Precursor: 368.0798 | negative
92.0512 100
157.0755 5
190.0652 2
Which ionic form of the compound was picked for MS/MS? [M-H]-. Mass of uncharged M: 369.0880. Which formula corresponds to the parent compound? C19H16ClN3O3. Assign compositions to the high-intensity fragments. 157.0755 C10H9N2-, 92.0512 C6H6N-. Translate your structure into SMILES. COC(=O)c1ccc(NC(=O)c2cc(C)n(-c3ccccc3)n2)cc1Cl. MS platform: Bruker timsTOF Pro 2. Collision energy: 60 eV. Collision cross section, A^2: 199.1.
